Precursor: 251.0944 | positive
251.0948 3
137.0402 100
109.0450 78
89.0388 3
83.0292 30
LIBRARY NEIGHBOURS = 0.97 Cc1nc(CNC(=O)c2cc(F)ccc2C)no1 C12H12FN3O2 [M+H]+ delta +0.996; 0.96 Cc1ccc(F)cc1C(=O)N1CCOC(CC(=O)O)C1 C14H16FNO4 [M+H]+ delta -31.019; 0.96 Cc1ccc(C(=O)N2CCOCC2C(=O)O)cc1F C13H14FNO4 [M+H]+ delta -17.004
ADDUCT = [M+H]+
NEUTRAL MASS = 250.0866
FORMULA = C11H11FN4O2
FRAGMENTS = 137.0402 C8H6FO+, 109.0450 C7H6F+, 89.0388 C7H5+
DIAGNOSTIC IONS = 109.0450 = fluorobenzyl
GROUPS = amide, methoxy, benzene ring, aryl fluoride
SMILES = c1c(C)cc(C(=O)Nc2n[nH]c(OC)n2)cc1F
INSTRUMENT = Bruker timsTOF Pro 2
COLLISION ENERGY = stepped 20/40/60 eV
CCS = 154.0
